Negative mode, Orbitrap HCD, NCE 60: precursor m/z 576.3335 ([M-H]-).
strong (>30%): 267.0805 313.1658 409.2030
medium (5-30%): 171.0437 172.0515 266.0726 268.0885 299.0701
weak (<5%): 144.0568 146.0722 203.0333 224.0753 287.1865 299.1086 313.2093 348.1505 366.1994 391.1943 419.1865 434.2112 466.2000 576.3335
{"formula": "C33H44FN5O3", "groups": "amide; alcohol; tertiary amine; benzene ring; piperidine; imidazole; aryl fluoride", "smiles": "CC(C)NC(=O)C1CCC(n2c(NC(=O)c3ccc(F)cc3)nc3ccc(CN4CCC(C(C)(C)O)CC4)cc32)CC1", "name": "Belizatinib"}
